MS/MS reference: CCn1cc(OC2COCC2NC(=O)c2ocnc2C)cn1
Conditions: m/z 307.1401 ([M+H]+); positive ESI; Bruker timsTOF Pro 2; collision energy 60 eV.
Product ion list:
Medium (5–30 %):
80.0495, 85.0401, 97.0400, 107.0611, 113.0716, 125.0713
Large (> 30 %):
82.0294, 110.0243
Collision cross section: 170.8
